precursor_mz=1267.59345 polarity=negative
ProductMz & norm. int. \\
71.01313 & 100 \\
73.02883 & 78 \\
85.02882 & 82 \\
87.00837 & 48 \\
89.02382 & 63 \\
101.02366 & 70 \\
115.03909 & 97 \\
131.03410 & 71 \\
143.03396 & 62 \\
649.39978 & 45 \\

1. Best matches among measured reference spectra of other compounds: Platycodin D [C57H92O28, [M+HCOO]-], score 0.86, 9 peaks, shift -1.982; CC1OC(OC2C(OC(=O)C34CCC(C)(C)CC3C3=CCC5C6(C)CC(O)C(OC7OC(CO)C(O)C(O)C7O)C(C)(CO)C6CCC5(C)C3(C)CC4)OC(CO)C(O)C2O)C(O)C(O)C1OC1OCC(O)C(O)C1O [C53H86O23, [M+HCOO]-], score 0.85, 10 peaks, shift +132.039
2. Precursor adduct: [M+HCOO]-
3. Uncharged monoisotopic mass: 1222.5982
4. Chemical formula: C58H94O27
5. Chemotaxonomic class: Prenol lipids
6. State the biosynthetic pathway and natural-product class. Terpenoids / Triterpenoids
7. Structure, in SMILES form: CC1OC(OC2C(OC(=O)C34CCC(C)(C)CC3C3=CCC5C6(C)CC(O)C(OC7OC(CO)C(O)C(O)C7O)C(C)(CO)C6CCC5(C)C3(C)CC4)OC(CO)C(O)C2O)C(O)C(OC2OCC(O)(CO)C2O)C1OC1OCC(O)C(O)C1O
8. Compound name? Polygalasaponin V
9. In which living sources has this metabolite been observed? Polygala japonica
10. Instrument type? Orbitrap ID-X
11. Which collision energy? merged NCE 15/20/60
